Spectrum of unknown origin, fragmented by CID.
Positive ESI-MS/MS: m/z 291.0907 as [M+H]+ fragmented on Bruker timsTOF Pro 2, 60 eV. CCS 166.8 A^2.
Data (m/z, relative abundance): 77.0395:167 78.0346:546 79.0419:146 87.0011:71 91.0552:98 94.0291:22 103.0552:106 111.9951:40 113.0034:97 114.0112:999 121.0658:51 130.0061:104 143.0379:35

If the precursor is [M+H]+, then M = 291.0907 - 1.0073 = 290.0834 Da.
10 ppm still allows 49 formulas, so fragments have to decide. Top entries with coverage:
C13H14N4O2S -1.1 ppm, 100%
C15H15ClN2O2 +4.2 ppm, 100%
C9H10N10S +8.1 ppm, 100%
In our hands C15H15ClN2O2 and C9H10N10S covered the product ions equally; we went with C15H15ClN2O2 (+4.2 ppm, RDBE 9).
Reading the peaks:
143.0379 C6H8ClN2+, loss of C9H8O2
121.0658 C8H9O+, loss of C7H7ClN2O
114.0112 C5H5ClN+, loss of C10H11NO2
111.9951 C5H3ClN+, loss of C10H13NO2
103.0552 C8H7+, loss of C7H9ClN2O2
91.0552 C7H7+, loss of C8H9ClN2O2; benzyl/tropylium
79.0419 C5H5N+, loss of C10H11ClNO2
78.0346 C5H4N+, loss of C10H12ClNO2
77.0395 C6H5+, loss of C9H11ClN2O2; phenyl
The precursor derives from 3-chloro-N-[1-(3-hydroxyphenyl)ethyl]-N-methylpyridine-4-carboxamide (C15H15ClN2O2), SMILES CC(c1cccc(O)c1)N(C)C(=O)c1ccncc1Cl.
